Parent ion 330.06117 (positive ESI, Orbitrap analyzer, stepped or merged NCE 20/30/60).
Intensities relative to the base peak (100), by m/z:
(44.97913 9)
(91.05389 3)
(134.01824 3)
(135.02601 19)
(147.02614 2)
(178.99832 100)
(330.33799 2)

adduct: [M+H]+
precursor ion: C17H16NO2S2+
fragments: 178.99832 C9H7S2+
formula: C17H15NO2S2
groups: amide; methoxy; benzene ring; thiophene
smiles: COc1ccc(C(=O)NC(c2ccsc2)c2cccs2)cc1
